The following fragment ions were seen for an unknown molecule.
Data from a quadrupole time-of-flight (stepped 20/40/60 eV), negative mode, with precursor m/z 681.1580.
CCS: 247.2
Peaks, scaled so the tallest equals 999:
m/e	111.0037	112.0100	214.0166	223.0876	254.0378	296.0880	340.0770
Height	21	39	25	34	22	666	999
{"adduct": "[2M-H]-", "formula": "C17H15N3O3S", "smiles": "C=CCn1cc(C(=O)NCc2nc(C(=O)O)cs2)c2ccccc21"}
